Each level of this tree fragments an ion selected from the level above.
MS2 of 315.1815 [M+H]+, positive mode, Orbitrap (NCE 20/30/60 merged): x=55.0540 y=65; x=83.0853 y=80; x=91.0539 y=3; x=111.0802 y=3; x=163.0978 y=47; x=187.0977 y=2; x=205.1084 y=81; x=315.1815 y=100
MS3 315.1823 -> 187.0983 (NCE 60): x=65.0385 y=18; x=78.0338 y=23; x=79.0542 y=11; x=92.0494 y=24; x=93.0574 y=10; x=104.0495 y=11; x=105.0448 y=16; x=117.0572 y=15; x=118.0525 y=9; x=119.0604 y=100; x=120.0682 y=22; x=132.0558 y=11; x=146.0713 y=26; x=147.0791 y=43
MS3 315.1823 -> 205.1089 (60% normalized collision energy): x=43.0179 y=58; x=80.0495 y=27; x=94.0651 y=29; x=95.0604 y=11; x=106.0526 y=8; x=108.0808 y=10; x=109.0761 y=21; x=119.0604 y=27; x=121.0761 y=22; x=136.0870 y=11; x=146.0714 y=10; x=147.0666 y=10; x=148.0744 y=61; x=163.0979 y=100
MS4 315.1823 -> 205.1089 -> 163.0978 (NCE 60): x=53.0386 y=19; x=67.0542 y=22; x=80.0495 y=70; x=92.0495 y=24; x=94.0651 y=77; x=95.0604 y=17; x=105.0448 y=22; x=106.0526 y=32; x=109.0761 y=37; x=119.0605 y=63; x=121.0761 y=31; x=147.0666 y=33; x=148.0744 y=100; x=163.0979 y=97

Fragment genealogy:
C17H23N4O2+ -(C7H12O2)-> C10H11N4+
C17H23N4O2+ -(C7H10O)-> C10H13N4O+ -(C2H2O)-> C8H11N4+
Based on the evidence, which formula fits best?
C17H22N4O2
Any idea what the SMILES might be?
Cc1cc(C)c(-c2noc(C)n2)c(NC(=O)C2CCCCC2)n1
Name:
N-[4,6-DIMETHYL-3-(5-METHYL-1,2,4-OXADIAZOL-3-YL)PYRIDIN-2-YL]CYCLOHEXANECARBOXAMIDE
